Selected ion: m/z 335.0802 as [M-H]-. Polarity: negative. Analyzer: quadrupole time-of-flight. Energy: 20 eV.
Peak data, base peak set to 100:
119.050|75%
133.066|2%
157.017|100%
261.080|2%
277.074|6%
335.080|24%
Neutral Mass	336.0877
Formula	C16H17ClN2O4
Rdbe	9
Smiles	CC(NC(=O)c1cc(Cl)cn1C)c1ccc(OCC(=O)O)cc1
